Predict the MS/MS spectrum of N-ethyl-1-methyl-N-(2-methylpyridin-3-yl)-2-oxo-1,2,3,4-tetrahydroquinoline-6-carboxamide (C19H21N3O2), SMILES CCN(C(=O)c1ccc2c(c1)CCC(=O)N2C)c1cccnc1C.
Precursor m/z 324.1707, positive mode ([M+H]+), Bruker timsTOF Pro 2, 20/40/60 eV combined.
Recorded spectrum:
mass | I
91.0549 | 2
117.0580 | 7
118.0653 | 4
132.0815 | 8
145.0768 | 6
159.0926 | 3
160.0762 | 5
187.0874 | 100
215.1187 | 48
324.1718 | 65
